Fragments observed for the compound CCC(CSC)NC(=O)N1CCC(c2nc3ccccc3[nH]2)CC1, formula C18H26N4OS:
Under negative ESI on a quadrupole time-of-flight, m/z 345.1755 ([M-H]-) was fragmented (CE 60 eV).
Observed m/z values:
(200.1198) 100 "C12H14N3-";
(198.1042) 31 "C12H12N3-";
(170.0732) 6 "C10H8N3-";
(169.0768) 10 "C11H9N2-";
(157.0767) 5 "C10H9N2-";
(156.0690) 9 "C10H8N2-";
(145.0760) 3 "C9H9N2-";
(143.0614) 26 "C9H7N2-";
(131.0609) 6 "C8H7N2-";
(130.0533) 8 "C8H6N2-";
(117.0453) 6 "C7H5N2-"
CCS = 192.4
